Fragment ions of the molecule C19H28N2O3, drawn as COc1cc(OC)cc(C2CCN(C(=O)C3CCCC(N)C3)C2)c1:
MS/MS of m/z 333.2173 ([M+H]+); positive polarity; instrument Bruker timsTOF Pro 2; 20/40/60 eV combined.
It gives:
> 83.0857	0.06
> 126.0917	0.14
> 151.0755	0.07
> 179.1066	0.31
> 191.1091	0.12
> 208.1325	1.00
> 333.2206	0.93
